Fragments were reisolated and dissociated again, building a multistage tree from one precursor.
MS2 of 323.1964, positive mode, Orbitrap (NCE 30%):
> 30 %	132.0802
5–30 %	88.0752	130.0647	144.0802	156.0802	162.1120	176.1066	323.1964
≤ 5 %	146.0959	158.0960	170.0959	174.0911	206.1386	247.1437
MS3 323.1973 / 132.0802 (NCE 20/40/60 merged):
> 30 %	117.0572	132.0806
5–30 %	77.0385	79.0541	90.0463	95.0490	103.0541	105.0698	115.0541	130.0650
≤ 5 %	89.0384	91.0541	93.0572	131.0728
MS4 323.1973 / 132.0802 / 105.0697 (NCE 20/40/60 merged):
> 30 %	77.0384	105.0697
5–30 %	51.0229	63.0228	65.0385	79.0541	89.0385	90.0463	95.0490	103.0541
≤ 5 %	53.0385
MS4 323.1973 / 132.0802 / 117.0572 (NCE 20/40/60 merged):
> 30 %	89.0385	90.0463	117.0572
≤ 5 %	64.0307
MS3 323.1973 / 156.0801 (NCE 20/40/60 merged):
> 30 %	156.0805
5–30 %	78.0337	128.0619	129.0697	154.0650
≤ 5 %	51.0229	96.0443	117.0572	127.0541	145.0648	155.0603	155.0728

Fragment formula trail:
C17H27N2O4+, minus C8H17NO4 gives C9H10N+, minus CHN gives C8H9+
C17H27N2O4+, minus C8H17NO4 gives C9H10N+, minus CH3 gives C8H7N+
C17H27N2O4+, minus C6H17NO4 gives C11H10N+
ADDUCT: [M+H]+
FORMULA: C17H26N2O4
SMILES: c1cn(CC(O)CN(CCO)CC(O)COC)c2ccccc12
NAME: 1-[(2-HYDROXY-3-METHOXYPROPYL)(2-HYDROXYETHYL)AMINO]-3-(1H-INDOL-1-YL)PROPAN-2-OL
